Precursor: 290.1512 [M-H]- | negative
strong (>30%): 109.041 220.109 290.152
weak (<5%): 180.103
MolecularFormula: C15H21N3O3. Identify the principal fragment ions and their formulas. 220.109 C11H14N3O2-; 109.041 C5H5N2O-. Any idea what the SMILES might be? CCCC(=O)N1CCCCC1C(=O)Nc1ncccc1O. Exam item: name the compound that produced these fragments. 1-butanoyl-N-(3-hydroxypyridin-2-yl)piperidine-2-carboxamide. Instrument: Bruker timsTOF Pro 2. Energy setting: 20 eV. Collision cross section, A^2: 169.2.
